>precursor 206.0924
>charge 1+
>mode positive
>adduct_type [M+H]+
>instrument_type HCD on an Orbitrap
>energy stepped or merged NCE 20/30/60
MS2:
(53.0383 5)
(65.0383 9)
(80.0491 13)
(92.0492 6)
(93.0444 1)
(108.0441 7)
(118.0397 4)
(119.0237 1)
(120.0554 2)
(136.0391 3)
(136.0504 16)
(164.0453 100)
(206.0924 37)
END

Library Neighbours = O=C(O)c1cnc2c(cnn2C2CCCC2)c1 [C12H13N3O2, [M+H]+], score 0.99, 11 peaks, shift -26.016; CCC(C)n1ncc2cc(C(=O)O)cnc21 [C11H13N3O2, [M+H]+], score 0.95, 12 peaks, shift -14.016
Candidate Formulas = C10H11N3O2 (0.0 ppm), C5H12ClN7 (+4.2 ppm)
Formula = C10H11N3O2
Fragments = 164.0453 C7H6N3O2+; 136.0504 C6H6N3O+; 118.0397 C6H4N3+
Neutral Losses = C3H6 (propene) to 164.0453
Groups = carboxylic acid, pyridine, pyrazole
Smiles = c1c(C(=O)O)cnc2c1cnn2C(C)C
